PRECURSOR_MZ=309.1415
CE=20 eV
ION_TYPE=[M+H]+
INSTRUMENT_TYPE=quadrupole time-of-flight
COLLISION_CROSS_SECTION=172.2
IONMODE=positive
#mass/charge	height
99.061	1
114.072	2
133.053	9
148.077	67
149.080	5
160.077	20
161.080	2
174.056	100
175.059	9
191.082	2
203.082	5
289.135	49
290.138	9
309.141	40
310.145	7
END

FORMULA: C16H18F2N2O2
PRECURSOR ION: C16H19F2N2O2+
RDBE: 8
SMILES: C1(F)(F)CCCC1CNC(=O)c1cc2cc(OC)ccc2[nH]1
NAME: N-[(2,2-difluorocyclopentyl)methyl]-5-methoxy-1H-indole-2-carboxamide
